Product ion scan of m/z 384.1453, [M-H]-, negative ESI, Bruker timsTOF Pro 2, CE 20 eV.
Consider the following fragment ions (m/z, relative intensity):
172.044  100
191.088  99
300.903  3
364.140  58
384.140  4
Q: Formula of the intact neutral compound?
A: C19H25F2NO3S
Q: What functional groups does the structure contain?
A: amide, sulfone, benzene ring, aryl fluoride
Q: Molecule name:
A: N-[1-(2,4-difluorophenyl)cyclohexyl]-2-(1,1-dioxo-1lambda6-thian-3-yl)acetamide
Q: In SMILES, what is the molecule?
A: O=C(CC1CCCS(=O)(=O)C1)NC1(c2ccc(F)cc2F)CCCCC1
